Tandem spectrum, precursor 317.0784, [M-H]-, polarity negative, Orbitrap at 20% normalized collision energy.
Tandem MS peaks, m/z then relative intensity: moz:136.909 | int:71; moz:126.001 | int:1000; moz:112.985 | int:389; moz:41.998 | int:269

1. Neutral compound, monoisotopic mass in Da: 318.0861
2. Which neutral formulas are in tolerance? C16H18N2OS2 (-1.2 ppm), C11H21F2O4PS (-3.0 ppm), C18H13F3O2 (-3.4 ppm), C9H15F4N4O2P (-3.8 ppm); 37 CHNOPSFCl formulas within 5 ppm
3. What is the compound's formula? C16H18N2OS2
4. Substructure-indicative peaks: 41.998 = cyanate
5. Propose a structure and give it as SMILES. CCC(C)c1ccccc1NC(=S)NC(=O)c1cccs1
